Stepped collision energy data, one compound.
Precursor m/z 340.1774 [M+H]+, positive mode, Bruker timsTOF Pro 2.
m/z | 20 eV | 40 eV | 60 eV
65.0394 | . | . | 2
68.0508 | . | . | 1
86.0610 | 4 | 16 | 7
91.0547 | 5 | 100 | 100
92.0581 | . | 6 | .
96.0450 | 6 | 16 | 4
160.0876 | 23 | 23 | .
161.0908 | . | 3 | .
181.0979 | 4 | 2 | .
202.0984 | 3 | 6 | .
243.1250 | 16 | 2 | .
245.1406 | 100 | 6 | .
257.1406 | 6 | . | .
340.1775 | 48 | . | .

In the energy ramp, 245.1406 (C13H17N4O+) starts as the base peak and 91.0547 (C7H7+) ends as it.
1. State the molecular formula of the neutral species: C18H21N5O2
2. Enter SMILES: Cc1oncc1CN1CCOCC1c1ncn(Cc2ccccc2)n1
